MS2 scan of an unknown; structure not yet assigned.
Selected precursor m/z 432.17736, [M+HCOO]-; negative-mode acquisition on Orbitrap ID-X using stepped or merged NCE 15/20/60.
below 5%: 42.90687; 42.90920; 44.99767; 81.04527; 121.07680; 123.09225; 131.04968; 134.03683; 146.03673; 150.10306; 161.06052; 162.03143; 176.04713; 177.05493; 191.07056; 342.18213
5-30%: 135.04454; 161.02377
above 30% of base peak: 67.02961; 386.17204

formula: C20H25N3O5
smiles: COc1cccc(CCC(=O)N2CCC(n3cc(C(=O)O)cn3)CC2)c1OC
